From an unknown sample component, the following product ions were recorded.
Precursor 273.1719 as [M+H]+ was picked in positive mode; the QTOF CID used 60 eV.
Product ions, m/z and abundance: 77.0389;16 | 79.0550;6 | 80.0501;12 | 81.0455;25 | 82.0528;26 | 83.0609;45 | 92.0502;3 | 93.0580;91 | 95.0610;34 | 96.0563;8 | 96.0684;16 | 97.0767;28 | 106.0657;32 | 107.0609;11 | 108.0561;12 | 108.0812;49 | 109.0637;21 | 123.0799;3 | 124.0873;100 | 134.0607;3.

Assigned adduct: [M+H]+. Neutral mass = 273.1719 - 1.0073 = 272.1646 Da.
Taking C15H20N4O from the 11 candidates at 10 ppm (+3.4 ppm error, RDBE 8).
Fragment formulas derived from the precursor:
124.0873 C6H10N3+, loss of C9H11NO
108.0812 C7H10N+, loss of C8H11N3O
106.0657 C7H8N+, loss of C8H13N3O
97.0767 C5H9N2+, loss of C10H12N2O
95.0610 C5H7N2+, loss of C10H14N2O
93.0580 C6H7N+, loss of C9H14N3O
83.0609 C4H7N2+, loss of C11H14N2O
82.0528 C4H6N2+, loss of C11H15N2O
81.0455 C4H5N2+, loss of C11H16N2O
Identified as CC(CC(=O)N(C)c1ccccc1)Nc1cnn(C)c1 (molecular formula C15H20N4O).
